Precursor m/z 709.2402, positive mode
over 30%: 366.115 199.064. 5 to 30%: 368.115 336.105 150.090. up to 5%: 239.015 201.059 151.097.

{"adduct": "[2M+Na]+", "formula": "C16H22FNO4S", "rdbe": "6", "smiles": "CC(C(=O)NC(C)(C)C)S(=O)Cc1cc(F)cc2c1OCOC2", "instrument": "Bruker timsTOF Pro 2", "collision_energy": "40 eV", "ccs": "262.5"}
